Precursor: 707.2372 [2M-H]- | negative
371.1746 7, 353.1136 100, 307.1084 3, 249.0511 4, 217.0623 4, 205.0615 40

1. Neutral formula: C19H18N2O5
2. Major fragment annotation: 353.1136 C19H17N2O5-, 307.1084 C18H15N2O3-, 249.0511 C11H9N2O5-, 217.0623 C11H9N2O3-, 205.0615 C10H9N2O3-
3. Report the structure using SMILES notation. O=C(O)CN(CCc1ccccc1)C(=O)c1ccc2c(c1)NC(=O)CO2
4. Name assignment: 2-[1-(3-oxo-3,4-dihydro-2H-1,4-benzoxazin-6-yl)-N-(2-phenylethyl)formamido]acetic acid
5. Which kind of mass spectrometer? Bruker timsTOF Pro 2
6. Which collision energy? 40 eV
7. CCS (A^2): 265.2
